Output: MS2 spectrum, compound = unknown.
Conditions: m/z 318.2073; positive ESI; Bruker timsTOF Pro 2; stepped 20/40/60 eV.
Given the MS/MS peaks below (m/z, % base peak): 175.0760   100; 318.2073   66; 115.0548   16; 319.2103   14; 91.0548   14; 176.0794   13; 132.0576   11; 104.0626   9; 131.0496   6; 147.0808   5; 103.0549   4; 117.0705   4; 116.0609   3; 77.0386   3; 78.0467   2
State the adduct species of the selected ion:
[M+H]+
Which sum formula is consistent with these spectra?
C19H27NO3
Translate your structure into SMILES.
CCCC1(CO)CCN(C(=O)c2ccc(OC)c(C3CC3)c2)C1
